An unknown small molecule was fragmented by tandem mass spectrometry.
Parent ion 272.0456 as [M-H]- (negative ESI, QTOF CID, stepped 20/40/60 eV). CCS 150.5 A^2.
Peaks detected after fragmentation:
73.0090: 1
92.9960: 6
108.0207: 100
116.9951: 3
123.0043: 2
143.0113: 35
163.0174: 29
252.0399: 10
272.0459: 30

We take [M-H]-, so the intact neutral weighs 272.0456 + 1.0073 = 273.0529 Da.
Elemental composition C11H7F4N3O (+1.3 ppm, RDBE 8), picked from 34 formulas within 10 ppm.
Formulas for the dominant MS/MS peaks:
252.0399 C11H5F3N3O-, loss of hydrogen fluoride (FH)
163.0174 C7H3F4-, loss of C4H3N3O
143.0113 C7H2F3-, loss of C4H4FN3O
108.0207 C4H2N3O-, loss of C7H4F4
These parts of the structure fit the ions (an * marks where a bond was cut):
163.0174 *c1cccc(C(F)(F)F)c1F
108.0207 *C(=O)Nc1cc[nH]n1
So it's O=C(Nc1cc[nH]n1)c1cccc(C(F)(F)F)c1F, which fits C11H7F4N3O.
